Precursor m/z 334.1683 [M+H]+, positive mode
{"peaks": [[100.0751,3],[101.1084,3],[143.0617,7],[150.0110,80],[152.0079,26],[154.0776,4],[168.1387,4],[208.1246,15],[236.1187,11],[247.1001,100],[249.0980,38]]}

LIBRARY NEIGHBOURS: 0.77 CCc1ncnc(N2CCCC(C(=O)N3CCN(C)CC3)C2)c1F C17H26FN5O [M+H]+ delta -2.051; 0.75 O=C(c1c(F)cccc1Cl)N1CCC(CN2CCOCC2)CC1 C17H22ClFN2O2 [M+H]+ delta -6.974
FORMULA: C18H24ClN3O
NEUTRAL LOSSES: C4H9NO (morpholine) to 247.1001
SMILES: c1(CN2CCC(CN3CCOCC3)CC2)ccc(Cl)cc1C#N
INSTRUMENT: Bruker timsTOF Pro 2
COLLISION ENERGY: 40 eV
CCS: 177.6
